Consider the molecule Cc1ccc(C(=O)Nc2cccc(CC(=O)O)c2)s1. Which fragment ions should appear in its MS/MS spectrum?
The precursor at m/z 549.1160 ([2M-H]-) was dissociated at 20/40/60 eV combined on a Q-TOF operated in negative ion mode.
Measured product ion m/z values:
97.0121   94 [C5H5S-], 132.0451   71 [C8H6NO-], 230.0644   1000 [C13H12NOS-], 274.0552   435 [C14H12NO3S-]
Ion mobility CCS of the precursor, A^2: 222.6
